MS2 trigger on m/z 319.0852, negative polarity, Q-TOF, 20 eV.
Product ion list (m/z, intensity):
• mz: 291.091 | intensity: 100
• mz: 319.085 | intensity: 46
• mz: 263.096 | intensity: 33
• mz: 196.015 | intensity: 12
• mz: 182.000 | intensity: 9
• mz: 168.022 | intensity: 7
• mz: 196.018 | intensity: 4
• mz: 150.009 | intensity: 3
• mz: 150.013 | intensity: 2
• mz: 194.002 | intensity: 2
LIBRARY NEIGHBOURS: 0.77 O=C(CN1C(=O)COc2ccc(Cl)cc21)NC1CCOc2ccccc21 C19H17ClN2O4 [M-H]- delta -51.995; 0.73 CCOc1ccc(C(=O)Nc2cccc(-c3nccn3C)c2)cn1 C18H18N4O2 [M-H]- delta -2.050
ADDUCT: [M-H]-
CANDIDATE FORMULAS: C16H17ClN2O3 (-0.9 ppm), C16H20Cl2F2 (+4.6 ppm), C14H16ClF3N2O (+6.7 ppm), C11H23ClFO5P (-9.7 ppm), C14H18F2O4S (+9.7 ppm); 73 CHNOPSFCl formulas within 10 ppm
FORMULA: C16H17ClN2O3
FRAGMENTS: 291.091 C15H16ClN2O2-; 263.096 C14H16ClN2O-; 196.015 C9H7ClNO2-; 182.000 C8H5ClNO2-; 168.022 C8H7ClNO-
RDBE: 9
SMILES: O=C(CN1C(=O)COc2ccc(Cl)cc21)NC1CC2CC2C1
NAME: N-{bicyclo[3.1.0]hexan-3-yl}-2-(6-chloro-3-oxo-3,4-dihydro-2H-1,4-benzoxazin-4-yl)acetamide
